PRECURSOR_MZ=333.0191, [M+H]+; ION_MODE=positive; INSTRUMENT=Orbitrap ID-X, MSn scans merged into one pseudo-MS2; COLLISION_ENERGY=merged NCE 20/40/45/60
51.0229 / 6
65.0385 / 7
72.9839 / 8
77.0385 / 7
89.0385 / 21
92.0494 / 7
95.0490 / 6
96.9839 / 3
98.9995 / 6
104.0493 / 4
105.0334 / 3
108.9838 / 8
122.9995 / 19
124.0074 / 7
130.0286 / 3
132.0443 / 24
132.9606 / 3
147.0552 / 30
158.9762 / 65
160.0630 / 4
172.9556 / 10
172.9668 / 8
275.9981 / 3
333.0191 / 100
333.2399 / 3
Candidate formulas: C16H10Cl2N2O2 (-0.3 ppm), C11H6F6O5 (-0.4 ppm), C9H3F3N6O5 (+0.4 ppm); 60 CHNOPSFCl formulas within 5 ppm. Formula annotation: C16H10Cl2N2O2. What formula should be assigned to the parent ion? C16H11Cl2N2O2+. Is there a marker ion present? 105.0334 = benzoyl, 77.0385 = phenyl. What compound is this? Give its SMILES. O=C(Cn1cnc2ccccc2c1=O)c1ccc(Cl)c(Cl)c1. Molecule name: 3-[2-(3,4-dichlorophenyl)-2-oxoethyl]-4(3H)-quinazolinone.
